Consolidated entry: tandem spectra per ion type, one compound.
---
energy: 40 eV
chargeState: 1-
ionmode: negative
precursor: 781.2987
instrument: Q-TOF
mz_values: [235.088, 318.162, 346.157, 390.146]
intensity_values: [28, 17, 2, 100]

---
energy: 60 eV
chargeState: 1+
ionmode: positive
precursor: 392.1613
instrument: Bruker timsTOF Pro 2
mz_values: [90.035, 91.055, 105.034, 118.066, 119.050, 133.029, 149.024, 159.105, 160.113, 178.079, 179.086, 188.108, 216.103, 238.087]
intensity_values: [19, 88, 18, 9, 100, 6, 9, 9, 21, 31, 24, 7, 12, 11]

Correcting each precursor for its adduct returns 391.1530 from 781.2987 as [2M-H]-; 391.1540 from 392.1613 as [M+H]+.
What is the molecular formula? C22H21N3O4
Main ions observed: from the [M+H]+ precursor, 216.103 C13H14NO2+, 160.113 C11H14N+, 105.034 C7H5O+, 91.055 C7H7+, 90.035 C6H4N+
Output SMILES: Cc1ccc(-c2nnc(-c3ccc(C(=O)N4CCCCC4C(=O)O)cc3)o2)cc1
